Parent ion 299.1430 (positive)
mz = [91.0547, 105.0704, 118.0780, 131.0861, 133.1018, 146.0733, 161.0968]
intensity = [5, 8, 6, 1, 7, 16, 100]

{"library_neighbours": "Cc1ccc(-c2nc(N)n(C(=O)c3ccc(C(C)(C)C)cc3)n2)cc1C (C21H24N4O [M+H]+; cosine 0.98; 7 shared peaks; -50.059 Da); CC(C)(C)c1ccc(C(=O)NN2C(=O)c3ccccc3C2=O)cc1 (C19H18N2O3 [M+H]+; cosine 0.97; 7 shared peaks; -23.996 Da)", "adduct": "[M+H]+", "candidate_formulas": "C14H22N2O3S (+2.0 ppm), C13H24ClFO4 (+3.4 ppm), C9H23ClN6OS (+4.9 ppm), C11H21ClF2N4O (-4.9 ppm), C15H15FN6 (+5.0 ppm); 30 CHNOPSFCl formulas within 10 ppm", "formula": "C14H22N2O3S", "fragments": "161.0968 C11H13O+, 146.0733 C10H10O+, 133.1018 C10H13+, 118.0780 C9H10+", "groups": "amide; sulfonamide; benzene ring", "smiles": "C(CNS(C)(=O)=O)NC(=O)c1ccc(C(C)(C)C)cc1", "instrument": "Bruker timsTOF Pro 2", "collision_energy": "40 eV", "ccs": "175.5"}
